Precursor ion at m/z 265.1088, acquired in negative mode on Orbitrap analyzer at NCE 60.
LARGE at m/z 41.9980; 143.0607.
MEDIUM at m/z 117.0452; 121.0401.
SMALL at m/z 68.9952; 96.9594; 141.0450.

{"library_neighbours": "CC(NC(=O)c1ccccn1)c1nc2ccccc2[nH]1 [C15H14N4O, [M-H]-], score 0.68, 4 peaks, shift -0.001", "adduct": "[M-H]-", "formula": "C15H14N4O", "fragments": "143.0607 C9H7N2-; 121.0401 C6H5N2O-; 117.0452 C7H5N2-; 41.9980 CNO-", "diagnostic_ions": "41.9980 = cyanate", "groups": "amide; benzene ring; pyridine; imidazole", "smiles": "CC(NC(=O)c1cccnc1)c1nc2ccccc2[nH]1"}
